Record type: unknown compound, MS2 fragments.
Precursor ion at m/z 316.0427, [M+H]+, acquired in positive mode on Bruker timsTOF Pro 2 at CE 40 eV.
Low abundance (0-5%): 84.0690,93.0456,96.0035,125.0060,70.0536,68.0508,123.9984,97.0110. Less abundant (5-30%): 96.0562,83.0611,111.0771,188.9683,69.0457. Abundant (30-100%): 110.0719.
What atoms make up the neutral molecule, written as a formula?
C11H13N3O4S2
Which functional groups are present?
carboxylic acid, aniline nitrogen, sulfonamide, thiophene, pyrazole
Proposed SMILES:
Cc1sc(C(=O)O)cc1S(=O)(=O)N(C)c1cnn(C)c1
